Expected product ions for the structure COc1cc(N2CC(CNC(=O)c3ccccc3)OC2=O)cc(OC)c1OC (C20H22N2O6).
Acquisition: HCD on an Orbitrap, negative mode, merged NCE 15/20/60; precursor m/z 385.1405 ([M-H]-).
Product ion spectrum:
strong (>30%): 152.0344 167.0579 182.0812 341.1496
medium (5-30%): 163.0266 165.0422 178.0500 180.0657 326.1259
weak (<5%): 120.0446 137.0107 146.0604 311.1033
